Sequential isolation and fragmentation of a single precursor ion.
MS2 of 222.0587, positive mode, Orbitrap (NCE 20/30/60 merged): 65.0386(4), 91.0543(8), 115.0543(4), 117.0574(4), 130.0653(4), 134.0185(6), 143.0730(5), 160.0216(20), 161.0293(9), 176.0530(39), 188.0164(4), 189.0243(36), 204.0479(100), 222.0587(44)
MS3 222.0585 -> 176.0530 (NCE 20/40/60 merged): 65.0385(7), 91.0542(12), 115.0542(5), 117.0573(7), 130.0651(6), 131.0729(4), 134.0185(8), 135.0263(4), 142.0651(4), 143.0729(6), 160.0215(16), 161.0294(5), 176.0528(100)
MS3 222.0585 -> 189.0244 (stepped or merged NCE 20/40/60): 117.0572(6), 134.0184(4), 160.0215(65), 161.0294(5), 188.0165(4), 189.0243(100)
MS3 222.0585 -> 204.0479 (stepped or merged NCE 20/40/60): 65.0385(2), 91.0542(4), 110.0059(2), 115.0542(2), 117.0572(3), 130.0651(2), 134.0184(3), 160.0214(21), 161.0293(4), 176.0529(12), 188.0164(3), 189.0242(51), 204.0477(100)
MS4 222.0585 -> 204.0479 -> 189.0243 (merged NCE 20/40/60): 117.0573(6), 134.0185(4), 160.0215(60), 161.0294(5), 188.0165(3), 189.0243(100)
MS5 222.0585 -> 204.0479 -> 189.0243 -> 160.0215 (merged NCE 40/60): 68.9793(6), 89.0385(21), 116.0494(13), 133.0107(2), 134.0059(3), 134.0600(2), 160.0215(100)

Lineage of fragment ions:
C11H12NO2S+ -(CH2O2)-> C10H10NS+
C11H12NO2S+ -(CH5O)-> C10H7NOS+
C11H12NO2S+ -(H2O)-> C11H10NOS+ -(CH3)-> C10H7NOS+ -(CHO)-> C9H6NS+
Q: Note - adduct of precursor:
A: [M+H]+
Q: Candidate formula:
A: C11H11NO2S
Q: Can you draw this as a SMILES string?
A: Cc1ccc(C)n1-c1ccsc1C(=O)O
